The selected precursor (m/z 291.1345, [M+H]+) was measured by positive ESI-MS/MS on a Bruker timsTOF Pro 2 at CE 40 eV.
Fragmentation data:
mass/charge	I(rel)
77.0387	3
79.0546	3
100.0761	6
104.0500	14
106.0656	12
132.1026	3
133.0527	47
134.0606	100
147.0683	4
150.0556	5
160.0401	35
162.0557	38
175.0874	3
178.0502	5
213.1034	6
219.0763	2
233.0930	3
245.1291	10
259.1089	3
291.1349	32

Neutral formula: C15H18N2O4. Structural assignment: COC1CC(CO)N(C(=O)c2cc3nc(C)ccc3o2)C1.
